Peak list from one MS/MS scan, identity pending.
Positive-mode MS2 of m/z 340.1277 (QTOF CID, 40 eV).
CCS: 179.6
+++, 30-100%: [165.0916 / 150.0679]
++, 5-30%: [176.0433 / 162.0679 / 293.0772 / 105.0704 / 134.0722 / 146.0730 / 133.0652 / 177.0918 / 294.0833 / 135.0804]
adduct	[M+H]+
formula	C16H16F3N3O2
smiles	COc1cc2c(cc1OC)CN(c1nccc(C(F)(F)F)n1)CC2
